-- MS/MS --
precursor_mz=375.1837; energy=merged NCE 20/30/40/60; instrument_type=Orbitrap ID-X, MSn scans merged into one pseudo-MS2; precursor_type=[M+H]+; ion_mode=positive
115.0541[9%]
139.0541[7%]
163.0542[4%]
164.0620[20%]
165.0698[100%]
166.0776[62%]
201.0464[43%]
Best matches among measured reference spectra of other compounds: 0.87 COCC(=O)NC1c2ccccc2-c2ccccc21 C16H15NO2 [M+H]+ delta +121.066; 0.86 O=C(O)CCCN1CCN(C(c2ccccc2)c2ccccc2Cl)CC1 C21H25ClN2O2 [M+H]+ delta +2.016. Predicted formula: C21H27ClN2O2. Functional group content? alcohol; tertiary amine; benzene ring; piperazine; aryl chloride. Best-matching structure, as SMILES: OCCOCCN1CCN(C(c2ccccc2)c2ccc(Cl)cc2)CC1. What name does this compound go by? hydroxyzine.
